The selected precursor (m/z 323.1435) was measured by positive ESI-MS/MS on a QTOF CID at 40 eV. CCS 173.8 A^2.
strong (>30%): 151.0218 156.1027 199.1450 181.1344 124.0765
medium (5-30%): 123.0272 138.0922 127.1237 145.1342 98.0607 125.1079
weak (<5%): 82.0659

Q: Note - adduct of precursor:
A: [M+H]+
Q: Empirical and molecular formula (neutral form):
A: C16H22N2O3S
Q: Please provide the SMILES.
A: CC(O)CN1CCN(C(=O)C2CSc3ccccc3O2)CC1
